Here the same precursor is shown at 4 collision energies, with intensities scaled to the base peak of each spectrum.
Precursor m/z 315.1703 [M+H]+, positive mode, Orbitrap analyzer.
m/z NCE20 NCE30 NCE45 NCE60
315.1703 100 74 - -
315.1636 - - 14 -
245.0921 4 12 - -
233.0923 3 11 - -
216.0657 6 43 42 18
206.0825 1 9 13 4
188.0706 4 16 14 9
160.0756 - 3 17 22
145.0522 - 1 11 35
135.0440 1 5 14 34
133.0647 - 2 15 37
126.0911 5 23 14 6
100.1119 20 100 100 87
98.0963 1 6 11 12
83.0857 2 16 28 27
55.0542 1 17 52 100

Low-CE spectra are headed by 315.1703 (C18H23N2O3+); high-CE spectra are headed by 55.0542 (C4H7+).
1. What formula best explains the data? C18H22N2O3
2. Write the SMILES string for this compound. COc1cccc(-c2cc(CC(=O)N3CCCCC3C)no2)c1
